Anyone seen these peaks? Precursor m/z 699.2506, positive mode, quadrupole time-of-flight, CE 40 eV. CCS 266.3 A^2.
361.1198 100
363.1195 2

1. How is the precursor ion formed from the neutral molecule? [2M+Na]+
2. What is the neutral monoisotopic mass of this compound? 338.1300
3. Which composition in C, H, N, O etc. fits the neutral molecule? C16H22N2O4S
